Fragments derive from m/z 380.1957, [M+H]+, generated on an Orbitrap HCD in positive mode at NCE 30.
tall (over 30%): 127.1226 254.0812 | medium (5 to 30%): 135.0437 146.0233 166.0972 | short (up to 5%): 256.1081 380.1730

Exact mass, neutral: 379.1896. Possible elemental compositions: C15H22FN9O2 (+1.0 ppm), C22H25N3O3 (-3.1 ppm), C16H30ClF4NO2 (-4.5 ppm); 29 CHNOPSFCl formulas within 5 ppm. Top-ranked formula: C22H25N3O3. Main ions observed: 254.0812 C15H12NO3+, 135.0437 C8H7O2+, 127.1226 C7H15N2+. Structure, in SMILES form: COc1ccc(C(=O)Nc2ccccc2C(=O)N2CCN3CCCC3C2)cc1.
